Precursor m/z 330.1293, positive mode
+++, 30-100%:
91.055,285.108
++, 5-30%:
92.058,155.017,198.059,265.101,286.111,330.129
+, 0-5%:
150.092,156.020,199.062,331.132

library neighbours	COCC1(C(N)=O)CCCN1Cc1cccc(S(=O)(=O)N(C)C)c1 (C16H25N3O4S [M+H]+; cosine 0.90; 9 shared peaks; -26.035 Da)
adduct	[M+H]+
candidate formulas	C11H19ClF3N5O (-3.0 ppm), C14H20FN3O3S (+3.3 ppm), C14H20F5NS (-5.0 ppm), C13H19F4NO4 (-9.1 ppm); 53 CHNOPSFCl formulas within 10 ppm
formula	C14H20FN3O3S
fragments	285.108 C13H18FN2O2S+; 155.017 C7H7O2S+; 91.055 C7H7+
smiles	CN(C)S(=O)(=O)c1cccc(CN2CC(F)CC2C(N)=O)c1
instrument	Bruker timsTOF Pro 2
collision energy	20/40/60 eV combined
